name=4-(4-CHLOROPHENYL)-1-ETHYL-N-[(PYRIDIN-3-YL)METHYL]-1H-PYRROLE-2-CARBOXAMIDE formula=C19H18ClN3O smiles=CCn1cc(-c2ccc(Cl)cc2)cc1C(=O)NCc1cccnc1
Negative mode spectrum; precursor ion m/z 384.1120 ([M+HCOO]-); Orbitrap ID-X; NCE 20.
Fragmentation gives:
Tall (>30%): m/z 44.9976, 338.1056
Medium (5-30%): m/z 310.0745, 315.9787
